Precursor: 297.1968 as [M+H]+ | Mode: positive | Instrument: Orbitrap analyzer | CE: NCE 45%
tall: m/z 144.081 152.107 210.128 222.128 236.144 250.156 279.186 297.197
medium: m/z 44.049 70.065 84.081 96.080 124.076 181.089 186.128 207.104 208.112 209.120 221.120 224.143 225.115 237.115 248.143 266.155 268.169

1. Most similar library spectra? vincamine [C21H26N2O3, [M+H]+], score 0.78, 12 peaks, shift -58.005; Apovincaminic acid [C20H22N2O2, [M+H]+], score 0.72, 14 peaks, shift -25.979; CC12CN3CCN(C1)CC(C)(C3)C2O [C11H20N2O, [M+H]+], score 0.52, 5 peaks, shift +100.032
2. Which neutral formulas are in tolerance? C16H25FN2O2 (-1.6 ppm), C19H24N2O (+2.2 ppm), C17H29O2P (-3.4 ppm), C9H25FN8S (-3.9 ppm), C11H28N4O3S (+4.4 ppm); 8 CHNOPSFCl formulas within 5 ppm
3. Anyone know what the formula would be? C19H24N2O
4. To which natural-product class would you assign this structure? Alkaloids > Tryptophan alkaloids > Aspidosperma type
5. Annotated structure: CCC12CCCN3CCc4c(n(c5ccccc45)C(O)C1)C32
6. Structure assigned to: 14-Isoeburnamine
